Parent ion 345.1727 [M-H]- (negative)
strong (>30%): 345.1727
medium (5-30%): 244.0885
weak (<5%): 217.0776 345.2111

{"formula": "C18H23FN4O2", "precursor_ion": "C18H22FN4O2-", "smiles": "C1CC(O)CCN1C(=O)Nc1cnn(-c2cccc(F)c2)c1CCC", "instrument": "Orbitrap ID-X", "collision_energy": "20% (normalized)"}
